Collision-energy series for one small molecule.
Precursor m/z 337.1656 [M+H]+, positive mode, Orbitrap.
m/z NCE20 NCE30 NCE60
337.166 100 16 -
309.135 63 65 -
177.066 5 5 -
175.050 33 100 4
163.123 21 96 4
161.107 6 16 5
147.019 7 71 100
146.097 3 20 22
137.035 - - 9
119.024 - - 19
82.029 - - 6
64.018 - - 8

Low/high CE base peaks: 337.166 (C19H21N4O2+) / 147.019 (C7H3N2O2+).
Q: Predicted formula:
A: C19H20N4O2
Q: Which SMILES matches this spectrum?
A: c1(C(=O)N2CCC(c3ccccn3)CC2)cnc2onc(CC)c2c1
